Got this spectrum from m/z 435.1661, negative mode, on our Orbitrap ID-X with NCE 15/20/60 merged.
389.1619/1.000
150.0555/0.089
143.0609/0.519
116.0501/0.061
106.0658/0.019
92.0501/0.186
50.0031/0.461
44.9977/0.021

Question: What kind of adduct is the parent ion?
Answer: [M+HCOO]-
Question: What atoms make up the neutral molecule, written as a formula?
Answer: C22H22N4O3
Question: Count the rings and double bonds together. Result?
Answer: 14
Question: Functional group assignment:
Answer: amide; benzene ring; morpholine; pyrazole
Question: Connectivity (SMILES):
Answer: C1COCCN1C(=O)c1cccc(NC(=O)c2cnn(-c3ccccc3)c2)c1C
